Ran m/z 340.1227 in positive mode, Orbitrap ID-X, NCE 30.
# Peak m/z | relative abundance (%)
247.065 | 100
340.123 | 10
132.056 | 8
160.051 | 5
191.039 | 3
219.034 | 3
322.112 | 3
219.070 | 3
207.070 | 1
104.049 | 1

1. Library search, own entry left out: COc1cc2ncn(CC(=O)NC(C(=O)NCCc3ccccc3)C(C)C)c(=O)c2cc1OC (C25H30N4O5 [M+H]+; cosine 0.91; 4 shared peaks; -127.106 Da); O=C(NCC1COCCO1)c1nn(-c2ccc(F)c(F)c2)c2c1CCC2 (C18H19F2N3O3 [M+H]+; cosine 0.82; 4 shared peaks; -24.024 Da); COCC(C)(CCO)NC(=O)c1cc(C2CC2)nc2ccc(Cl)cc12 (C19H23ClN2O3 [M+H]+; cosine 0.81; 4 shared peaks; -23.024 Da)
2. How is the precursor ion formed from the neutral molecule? [M+H]+
3. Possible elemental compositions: C17H17N5OS (+0.1 ppm), C8H21Cl2F2N7O (+0.5 ppm), C9H19ClFN9S (-0.7 ppm), C9H21N7O3S2 (+2.0 ppm), C15H22N3O2PS (-4.8 ppm); 32 CHNOPSFCl formulas within 5 ppm
4. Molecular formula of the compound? C17H17N5OS
5. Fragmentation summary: 247.065 C11H11N4OS+; 219.034 C9H7N4OS+; 191.039 C8H7N4S+
6. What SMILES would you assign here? CCn1c(SCC(=O)Nc2ccccc2)nnc1-c1cccnc1
